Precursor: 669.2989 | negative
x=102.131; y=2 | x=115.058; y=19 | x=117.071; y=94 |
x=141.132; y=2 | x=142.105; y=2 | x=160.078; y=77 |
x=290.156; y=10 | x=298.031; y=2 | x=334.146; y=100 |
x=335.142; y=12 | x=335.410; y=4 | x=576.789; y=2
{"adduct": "[2M-H]-", "neutral_mass": "335.1521", "formula": "C21H21NO3", "fragments": "334.146 C21H20NO3-; 290.156 C20H20NO-; 160.078 C10H10NO-; 117.071 C9H9-; 115.058 C9H7-", "smiles": "O=C(O)C1CN(C(=O)c2cccc3c2CCC3)CC1c1ccccc1", "instrument": "Bruker timsTOF Pro 2", "collision_energy": "60 eV", "ccs": "258.2"}
